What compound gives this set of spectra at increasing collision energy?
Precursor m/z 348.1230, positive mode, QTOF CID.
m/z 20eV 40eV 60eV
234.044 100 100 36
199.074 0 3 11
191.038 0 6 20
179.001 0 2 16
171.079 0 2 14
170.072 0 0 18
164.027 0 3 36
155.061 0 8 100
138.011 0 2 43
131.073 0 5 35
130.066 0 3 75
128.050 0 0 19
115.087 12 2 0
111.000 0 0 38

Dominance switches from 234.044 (C11H9ClN3O+) to 155.061 (C10H7N2+) across the collision energy range.
Question: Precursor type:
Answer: [M+H]+
Question: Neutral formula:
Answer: C16H18ClN5O2
Question: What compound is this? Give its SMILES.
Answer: C=CCNC(=O)CNC(=O)Nc1nn(-c2ccccc2Cl)cc1C
